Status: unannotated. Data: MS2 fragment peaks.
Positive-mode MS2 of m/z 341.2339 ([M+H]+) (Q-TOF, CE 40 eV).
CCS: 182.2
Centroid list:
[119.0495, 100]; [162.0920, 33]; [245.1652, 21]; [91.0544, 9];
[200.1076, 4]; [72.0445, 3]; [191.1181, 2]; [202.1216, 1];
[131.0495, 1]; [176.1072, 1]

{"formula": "C20H28N4O", "smiles": "Cc1cc(C)n(CC2CCCN2Cc2cccc(C(=O)N(C)C)c2)n1", "name": "3-({2-[(3,5-dimethyl-1H-pyrazol-1-yl)methyl]pyrrolidin-1-yl}methyl)-N,N-dimethylbenzamide"}
